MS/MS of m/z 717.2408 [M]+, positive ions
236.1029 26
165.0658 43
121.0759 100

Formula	C35H35F2N8O5S+
Fragments	236.1029 C11H14N3O3+, 165.0658 C8H9N2O2+, 121.0759 C7H9N2+
Class	Carboxylic acids and derivatives / Amino acids, peptides, and analogues
Smiles	CNCC(=O)OCc1cccnc1N(C)C(=O)OC(C)[n+]1cnn(CC(O)(c2cc(F)ccc2F)C(C)c2nc(-c3ccc(C#N)cc3)cs2)c1
Name	Isavuconazonium
Instrument	Orbitrap ID-X
Collision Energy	20% (normalized)
